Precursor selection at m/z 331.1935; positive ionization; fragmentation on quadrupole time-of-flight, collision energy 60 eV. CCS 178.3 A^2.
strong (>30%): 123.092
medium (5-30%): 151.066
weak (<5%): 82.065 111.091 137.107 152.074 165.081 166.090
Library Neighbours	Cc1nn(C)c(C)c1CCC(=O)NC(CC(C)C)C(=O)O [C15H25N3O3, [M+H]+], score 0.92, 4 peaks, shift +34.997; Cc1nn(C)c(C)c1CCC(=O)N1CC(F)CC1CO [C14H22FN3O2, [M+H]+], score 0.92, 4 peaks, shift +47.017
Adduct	[M+H]+
Neutral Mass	330.1856
Formula	C18H23FN4O
Fragments	152.074 C8H9FN2+, 151.066 C8H8FN2+, 137.107 C8H13N2+, 123.092 C7H11N2+, 82.065 C5H8N+
Smiles	Cc1nn(C)c(C)c1CCC(=O)N1CCN(C)c2cc(F)ccc21
